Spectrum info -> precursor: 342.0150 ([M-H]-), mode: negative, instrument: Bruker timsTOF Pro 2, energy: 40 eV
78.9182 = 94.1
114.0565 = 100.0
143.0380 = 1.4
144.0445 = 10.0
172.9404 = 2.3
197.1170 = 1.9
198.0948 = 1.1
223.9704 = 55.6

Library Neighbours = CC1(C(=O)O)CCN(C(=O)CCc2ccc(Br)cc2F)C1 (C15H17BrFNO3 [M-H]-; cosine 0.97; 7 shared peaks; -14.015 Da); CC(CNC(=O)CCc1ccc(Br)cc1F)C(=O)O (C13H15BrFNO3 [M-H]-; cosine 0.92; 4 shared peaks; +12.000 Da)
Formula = C14H15BrFNO3
Fragments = 223.9704 C9H7BrNO-; 144.0445 C9H6NO-; 114.0565 C5H8NO2-; 78.9182 Br-
Diagnostic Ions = 78.9182 = bromide
Rdbe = 7
Groups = carboxylic acid; amide; benzene ring; pyrrolidine; aryl fluoride; aryl bromide
Smiles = O=C(O)C1CCN(C(=O)CCc2ccc(Br)cc2F)C1
